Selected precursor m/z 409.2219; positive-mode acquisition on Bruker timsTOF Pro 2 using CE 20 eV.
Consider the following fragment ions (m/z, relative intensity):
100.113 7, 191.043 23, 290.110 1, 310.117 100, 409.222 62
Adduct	[M+H]+
Formula	C21H27F3N4O
Precursor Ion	C21H28F3N4O+
Fragments	310.117 C15H15F3N3O+; 191.043 C7H6F3N2O+; 100.113 C6H14N+
Smiles	CCn1cc(C(=O)NCC(c2ccccc2)N2CCC(C)CC2)c(C(F)(F)F)n1
Name	1-ethyl-N-[2-(4-methylpiperidin-1-yl)-2-phenylethyl]-3-(trifluoromethyl)-1H-pyrazole-4-carboxamide
